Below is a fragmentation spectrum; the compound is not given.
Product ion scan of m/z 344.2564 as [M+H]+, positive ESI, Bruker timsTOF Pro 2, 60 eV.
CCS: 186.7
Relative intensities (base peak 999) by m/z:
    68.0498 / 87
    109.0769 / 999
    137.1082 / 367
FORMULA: C18H29N7
SMILES: CCn1nc(C)c(CNCC2CCCN2c2cc(NC)ncn2)c1C
